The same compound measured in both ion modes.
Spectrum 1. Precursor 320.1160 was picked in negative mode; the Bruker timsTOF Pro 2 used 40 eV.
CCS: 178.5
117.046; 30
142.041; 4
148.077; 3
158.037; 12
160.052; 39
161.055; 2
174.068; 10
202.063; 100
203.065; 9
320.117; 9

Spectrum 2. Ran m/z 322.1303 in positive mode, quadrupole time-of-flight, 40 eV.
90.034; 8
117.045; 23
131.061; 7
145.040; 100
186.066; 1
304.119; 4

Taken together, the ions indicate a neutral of 321.1233 from 320.1160 as [M-H]-, 321.1230 from 322.1303 as [M+H]+.
Write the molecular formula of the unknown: C17H15N5O2
Assign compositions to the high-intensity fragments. from the [M-H]- precursor, 202.063 C10H8N3O2-; 174.068 C9H8N3O-; 160.052 C8H6N3O-; 158.037 C8H4N3O-; 117.046 C7H5N2-
Any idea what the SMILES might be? Cc1ccc(-c2n[nH]c(NC(=O)c3cccc4cn[nH]c34)c2C)o1
